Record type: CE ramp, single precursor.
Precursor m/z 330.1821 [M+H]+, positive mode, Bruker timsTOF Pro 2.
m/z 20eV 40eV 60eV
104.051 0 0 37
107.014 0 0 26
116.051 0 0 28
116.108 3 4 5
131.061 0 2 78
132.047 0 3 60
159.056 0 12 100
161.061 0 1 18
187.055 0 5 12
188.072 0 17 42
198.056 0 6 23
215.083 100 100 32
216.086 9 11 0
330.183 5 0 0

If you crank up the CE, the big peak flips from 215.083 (C12H11N2O2+) to 159.056 (C9H7N2O+).
Fragments: 215.083 C12H11N2O2+; 198.056 C12H8NO2+; 159.056 C9H7N2O+; 131.061 C8H7N2+; 107.014 C6H3O2+
Formula: C18H23N3O3
Smiles: CC1CN(Cc2c[nH]nc2-c2ccc3c(c2)OCCO3)CCCO1
